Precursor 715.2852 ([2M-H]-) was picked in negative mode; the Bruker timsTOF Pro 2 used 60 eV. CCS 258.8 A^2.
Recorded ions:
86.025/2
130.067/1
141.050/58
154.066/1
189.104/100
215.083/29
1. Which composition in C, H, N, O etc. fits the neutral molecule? C18H22N4O2S
2. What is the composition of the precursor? C36H43N8O4S2-
3. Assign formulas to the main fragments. 215.083 C12H11N2O2-, 189.104 C11H13N2O-, 141.050 C6H9N2S-
4. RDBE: 10
5. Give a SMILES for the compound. CCCc1cnc(NC(=O)NC(CO)Cc2c[nH]c3ccccc23)s1
